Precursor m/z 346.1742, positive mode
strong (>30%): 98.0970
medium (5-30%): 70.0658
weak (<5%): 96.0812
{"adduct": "[M+H]+", "neutral_mass": "345.1664", "formula": "C16H22F3N3O2", "smiles": "CN1CCC(Nc2ccccc2NC(=O)COCC(F)(F)F)CC1", "instrument": "Bruker timsTOF Pro 2", "collision_energy": "40 eV", "ccs": "175.0"}
